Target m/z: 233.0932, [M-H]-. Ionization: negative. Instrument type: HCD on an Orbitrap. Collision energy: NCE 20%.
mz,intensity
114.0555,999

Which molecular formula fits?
C12H14N2O3
Structural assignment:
O=C(O)C1CCCN1C(=O)Nc1ccccc1
Name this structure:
1-(Phenylcarbamoyl)proline
